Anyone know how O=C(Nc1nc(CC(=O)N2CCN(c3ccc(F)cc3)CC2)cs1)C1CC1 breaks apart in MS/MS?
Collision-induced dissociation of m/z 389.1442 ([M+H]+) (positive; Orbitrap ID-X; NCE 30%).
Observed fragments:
69.0335,27 / 113.0171,24 / 141.0117,238 / 181.0432,185 / 181.1137,776 / 209.0382,531 / 252.0803,21 / 321.1183,1000 / 389.1445,486
